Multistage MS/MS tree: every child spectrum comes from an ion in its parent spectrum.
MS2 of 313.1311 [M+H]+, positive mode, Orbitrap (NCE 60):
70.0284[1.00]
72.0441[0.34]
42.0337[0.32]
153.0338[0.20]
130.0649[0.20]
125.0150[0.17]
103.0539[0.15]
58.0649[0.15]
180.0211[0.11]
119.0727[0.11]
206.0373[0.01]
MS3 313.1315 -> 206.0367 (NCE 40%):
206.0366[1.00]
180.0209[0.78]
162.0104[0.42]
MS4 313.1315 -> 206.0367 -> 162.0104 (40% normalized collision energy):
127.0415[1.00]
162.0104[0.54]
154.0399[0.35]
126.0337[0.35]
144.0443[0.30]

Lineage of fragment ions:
C15H22ClN2O3+ -(C4H13NO2)-> C11H9ClNO+ -(C2H4O)-> C9H5ClN+
{"formula": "C15H21ClN2O3", "smiles": "COCC(C)NC(=O)N1CCOC(c2ccc(Cl)cc2)C1"}
